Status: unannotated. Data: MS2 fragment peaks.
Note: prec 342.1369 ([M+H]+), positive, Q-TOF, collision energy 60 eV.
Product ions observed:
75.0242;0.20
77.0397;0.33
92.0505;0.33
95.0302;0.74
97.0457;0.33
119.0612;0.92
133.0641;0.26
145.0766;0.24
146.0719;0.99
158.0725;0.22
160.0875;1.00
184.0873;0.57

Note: [M+H]+ assumed; M = 342.1369 - 1.0073 = 341.1296 Da.
Of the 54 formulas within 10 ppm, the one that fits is C17H16FN5O2 (+2.4 ppm, RDBE 12).
Main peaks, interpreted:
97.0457 C6H6F+, loss of C11H11N5O2
95.0302 C6H4F+, loss of C11H13N5O2
Verdict: CCc1nnnn1-c1ccccc1NC(=O)COc1ccccc1F (formula C17H16FN5O2).
